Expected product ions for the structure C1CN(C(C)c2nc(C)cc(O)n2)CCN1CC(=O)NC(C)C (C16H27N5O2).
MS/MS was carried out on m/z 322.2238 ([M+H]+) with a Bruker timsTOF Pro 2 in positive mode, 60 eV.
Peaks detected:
> 97.0767 100 "C5H9N2+"
> 125.1080 78 "C7H13N2+"
> 82.0654 61 "C5H8N+"
> 112.1003 55 "C6H12N2+"
> 83.0607 19 "C4H7N2+"
> 70.0656 16 "C4H8N+"
> 111.0926 13 "C6H11N2+"
> 84.0811 13 "C5H10N+"
> 110.0845 10 "C6H10N2+"
> 96.0811 9 "C6H10N+"
> 99.0917 9 "C5H11N2+"
> 68.0500 7 "C4H6N+"
